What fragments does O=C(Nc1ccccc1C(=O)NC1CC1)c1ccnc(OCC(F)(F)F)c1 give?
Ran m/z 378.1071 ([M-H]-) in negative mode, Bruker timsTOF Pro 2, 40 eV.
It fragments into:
high, above 30% of base peak: [93.0218 145.0404 156.0264 176.0328 201.0667]
mid, 5-30%: [118.0294 136.0201 161.0355 227.0620 239.0510 247.0689 259.0699 276.0762 300.0743 320.0672 378.1067]
